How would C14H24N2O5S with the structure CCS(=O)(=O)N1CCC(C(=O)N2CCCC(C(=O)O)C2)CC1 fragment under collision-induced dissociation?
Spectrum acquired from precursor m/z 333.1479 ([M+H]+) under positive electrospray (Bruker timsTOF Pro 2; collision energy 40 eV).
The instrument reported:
'82.0650': 112 "C5H8N+"; '83.0723': 60 "C5H9N+"; '84.0808': 1000 "C5H10N+"; '112.0761': 426 "C6H10NO+"; '112.1127': 65 "C7H14N+"; '122.0276': 528 "C3H8NO2S+"; '130.0869': 492 "C6H12NO2+"; '176.0747': 586 "C7H14NO2S+"
